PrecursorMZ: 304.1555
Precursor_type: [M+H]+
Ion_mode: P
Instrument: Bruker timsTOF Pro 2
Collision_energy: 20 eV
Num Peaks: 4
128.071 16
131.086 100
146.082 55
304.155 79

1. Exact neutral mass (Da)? 303.1471
2. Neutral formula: C17H21NO4
3. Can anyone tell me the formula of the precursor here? C17H22NO4+
4. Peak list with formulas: 146.082 C6H12NO3+; 131.086 C10H11+; 128.071 C6H10NO2+
5. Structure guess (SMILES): O=C(O)CC1CN(C(=O)C2CCCc3ccccc32)CCO1
